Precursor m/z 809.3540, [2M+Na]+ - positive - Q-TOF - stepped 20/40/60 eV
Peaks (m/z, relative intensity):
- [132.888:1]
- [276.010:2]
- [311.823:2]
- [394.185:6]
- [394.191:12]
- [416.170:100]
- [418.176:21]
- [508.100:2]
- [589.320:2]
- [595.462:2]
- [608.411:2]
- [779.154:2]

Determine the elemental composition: C20H28ClN3O3.
